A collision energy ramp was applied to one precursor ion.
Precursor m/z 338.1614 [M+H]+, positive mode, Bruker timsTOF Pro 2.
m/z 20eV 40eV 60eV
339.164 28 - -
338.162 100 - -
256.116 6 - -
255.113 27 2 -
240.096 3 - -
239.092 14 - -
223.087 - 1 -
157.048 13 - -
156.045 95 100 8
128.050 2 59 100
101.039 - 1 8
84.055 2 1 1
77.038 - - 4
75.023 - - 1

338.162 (C18H20N5O2+) rules the low-energy spectrum, and 128.050 (C9H6N+) rules the high-energy one.
{"fragments": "255.113 C15H15N2O2+, 156.045 C10H6NO+, 128.050 C9H6N+", "formula": "C18H19N5O2", "smiles": "COC1CC(c2nncn2C)N(C(=O)c2cncc3ccccc23)C1"}
